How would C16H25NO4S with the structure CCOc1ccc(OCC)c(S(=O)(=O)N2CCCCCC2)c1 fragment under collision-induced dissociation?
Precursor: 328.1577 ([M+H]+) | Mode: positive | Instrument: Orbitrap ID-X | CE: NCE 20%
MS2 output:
98.0963 (29), 100.1120 (4), 137.0596 (12), 165.0911 (8), 185.0267 (29), 247.0637 (4), 300.1266 (11), 328.1577 (100)
